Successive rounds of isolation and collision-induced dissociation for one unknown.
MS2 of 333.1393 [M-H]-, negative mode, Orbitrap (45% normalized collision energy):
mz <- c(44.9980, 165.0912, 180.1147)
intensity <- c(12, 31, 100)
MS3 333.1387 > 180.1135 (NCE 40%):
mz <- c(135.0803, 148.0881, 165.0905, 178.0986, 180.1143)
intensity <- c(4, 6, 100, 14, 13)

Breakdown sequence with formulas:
C16H21N4O2S- -(C7H7NOS)-> C9H14N3O-
{"formula": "C16H22N4O2S", "smiles": "CC(NC(=O)Nc1cc(C2CCCOC2)nn1C)c1cccs1"}
